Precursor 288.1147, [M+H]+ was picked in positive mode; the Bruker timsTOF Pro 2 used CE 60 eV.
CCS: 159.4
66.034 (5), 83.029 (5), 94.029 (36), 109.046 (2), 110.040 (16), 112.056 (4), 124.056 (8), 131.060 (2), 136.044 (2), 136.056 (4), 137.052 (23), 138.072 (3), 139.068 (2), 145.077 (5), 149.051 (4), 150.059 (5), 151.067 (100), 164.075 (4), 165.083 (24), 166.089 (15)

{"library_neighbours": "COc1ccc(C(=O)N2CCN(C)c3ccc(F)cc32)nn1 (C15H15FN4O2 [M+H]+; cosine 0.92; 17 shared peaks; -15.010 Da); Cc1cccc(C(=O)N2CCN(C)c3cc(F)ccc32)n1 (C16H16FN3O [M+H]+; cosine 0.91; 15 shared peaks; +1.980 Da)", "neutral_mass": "287.1070", "formula": "C15H14FN3O2", "fragments": "165.083 C9H10FN2+; 151.067 C8H8FN2+; 137.052 C7H6FN2+; 110.040 C6H5FN+; 94.029 C5H4NO+", "smiles": "CN1CCN(C(=O)c2ncccc2O)c2ccc(F)cc21"}
